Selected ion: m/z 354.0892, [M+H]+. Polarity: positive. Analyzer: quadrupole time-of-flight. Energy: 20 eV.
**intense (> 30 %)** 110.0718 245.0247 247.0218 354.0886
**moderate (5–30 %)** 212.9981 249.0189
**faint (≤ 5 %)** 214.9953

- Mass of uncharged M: 353.0810
- Annotate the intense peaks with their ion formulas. 245.0247 C10H11Cl2N2O+; 212.9981 C9H7Cl2N2+; 110.0718 C5H8N3+
- Which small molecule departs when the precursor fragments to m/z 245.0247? C5H7N3
- What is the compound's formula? C15H17Cl2N5O
- Sum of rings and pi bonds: 9
- Candidate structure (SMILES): COC1CC(c2nnc3n2CCC3)N(c2ncc(Cl)cc2Cl)C1
